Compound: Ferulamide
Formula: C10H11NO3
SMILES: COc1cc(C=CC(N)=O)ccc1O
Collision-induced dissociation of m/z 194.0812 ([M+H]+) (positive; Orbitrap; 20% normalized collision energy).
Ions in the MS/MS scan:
30-100%: m/z 177.0548 [C10H9O3+]
5-30%: m/z 145.0284 [C9H5O2+], 194.0814 [C10H12NO3+]
